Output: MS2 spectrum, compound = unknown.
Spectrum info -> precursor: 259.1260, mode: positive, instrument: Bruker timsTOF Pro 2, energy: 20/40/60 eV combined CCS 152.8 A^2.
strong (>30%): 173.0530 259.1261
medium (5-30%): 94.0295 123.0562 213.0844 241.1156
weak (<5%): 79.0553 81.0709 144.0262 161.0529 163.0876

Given [M+H]+, one obtains M = 259.1260 - 1.0073 = 258.1187 Da.
14 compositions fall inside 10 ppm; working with C12H16F2N2O2 (+2.9 ppm; RDBE 5).
Identify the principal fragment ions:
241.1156 C12H15F2N2O+, loss of water (H2O)
213.0844 C10H11F2N2O+, loss of C2H6O
173.0530 C7H7F2N2O+, loss of C5H10O
161.0529 C6H7F2N2O+, loss of C6H10O
144.0262 C6H4F2NO+, loss of C6H13NO
81.0709 C6H9+, loss of C6H8F2N2O2
Explained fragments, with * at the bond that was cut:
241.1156 *CCC1CCCN1c1ccc(OC(F)F)cn1
213.0844 *C1CCCN1c1ccc(OC(F)F)cn1
173.0530 *CN(*)c1ccc(OC(F)F)cn1
161.0529 *N(*)c1ccc(OC(F)F)cn1
Hit: 2-{1-[5-(difluoromethoxy)pyridin-2-yl]pyrrolidin-2-yl}ethan-1-ol, C12H16F2N2O2, c1(OC(F)F)ccc(N2CCCC2CCO)nc1
